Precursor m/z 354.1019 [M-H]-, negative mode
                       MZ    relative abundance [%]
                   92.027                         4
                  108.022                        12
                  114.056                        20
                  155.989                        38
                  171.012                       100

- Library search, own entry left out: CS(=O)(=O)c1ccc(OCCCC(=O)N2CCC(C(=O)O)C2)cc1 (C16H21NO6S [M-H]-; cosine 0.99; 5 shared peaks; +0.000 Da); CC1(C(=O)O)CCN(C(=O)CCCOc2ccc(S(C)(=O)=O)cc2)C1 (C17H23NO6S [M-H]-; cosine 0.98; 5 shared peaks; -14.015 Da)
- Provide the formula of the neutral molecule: C16H21NO6S
- Which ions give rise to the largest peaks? 171.012 C7H7O3S-, 155.989 C6H4O3S-, 114.056 C5H8NO2-
- Proposed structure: N1(C(=O)CCCOc2ccc(S(C)(=O)=O)cc2)CCCC1C(=O)O
- Instrument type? Bruker timsTOF Pro 2
- CE: 40 eV
- CCS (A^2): 180.5
